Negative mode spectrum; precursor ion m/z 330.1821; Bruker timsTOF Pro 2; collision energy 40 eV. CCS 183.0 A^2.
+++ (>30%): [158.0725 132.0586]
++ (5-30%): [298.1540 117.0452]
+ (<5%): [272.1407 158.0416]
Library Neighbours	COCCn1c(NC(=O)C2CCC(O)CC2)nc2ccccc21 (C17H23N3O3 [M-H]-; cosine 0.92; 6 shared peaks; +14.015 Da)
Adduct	[M-H]-
Neutral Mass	331.1896
Formula	C18H25N3O3
Precursor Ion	C18H24N3O3-
Groups	amide; methoxy; benzene ring; imidazole
Smiles	CCC1OCCCC1C(=O)Nc1nc2ccccc2n1CCOC
